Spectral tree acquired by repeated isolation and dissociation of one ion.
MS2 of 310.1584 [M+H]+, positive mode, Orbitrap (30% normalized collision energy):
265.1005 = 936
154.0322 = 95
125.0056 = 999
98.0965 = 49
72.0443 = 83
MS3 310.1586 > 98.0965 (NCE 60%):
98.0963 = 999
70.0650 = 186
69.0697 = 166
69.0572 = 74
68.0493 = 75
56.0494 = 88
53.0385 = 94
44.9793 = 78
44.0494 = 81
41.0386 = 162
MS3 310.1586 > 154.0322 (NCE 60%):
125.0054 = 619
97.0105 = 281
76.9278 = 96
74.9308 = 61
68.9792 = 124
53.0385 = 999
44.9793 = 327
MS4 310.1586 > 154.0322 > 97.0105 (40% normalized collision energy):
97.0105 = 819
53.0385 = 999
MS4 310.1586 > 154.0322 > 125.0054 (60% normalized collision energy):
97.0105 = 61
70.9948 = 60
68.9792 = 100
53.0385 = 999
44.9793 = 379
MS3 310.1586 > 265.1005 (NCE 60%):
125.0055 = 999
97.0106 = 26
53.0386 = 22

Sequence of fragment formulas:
C15H24N3O2S+ -(C9H12N2O2S)-> C6H12N+
C15H24N3O2S+ -(C8H16N2O)-> C7H8NOS+ -(C2H3NO)-> C5H5S+
C15H24N3O2S+ -(C8H16N2O)-> C7H8NOS+ -(CH3N)-> C6H5OS+
C15H24N3O2S+ -(C2H7N)-> C13H17N2O2S+
formula	C15H23N3O2S
smiles	Cc1csc(C(=O)NCC2CCN(C(=O)N(C)C)CC2)c1
